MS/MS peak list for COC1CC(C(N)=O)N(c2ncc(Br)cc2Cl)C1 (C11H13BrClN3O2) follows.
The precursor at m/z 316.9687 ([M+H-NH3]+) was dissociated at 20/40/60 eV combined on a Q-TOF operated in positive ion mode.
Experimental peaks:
```
(142.0538 31%)
(151.0203 23%)
(178.0303 86%) C9H7ClN2+
(256.9479 100%) C9H7BrClN2+
(288.9733 52%) C10H11BrClN2O+
```
Collision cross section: 151.8
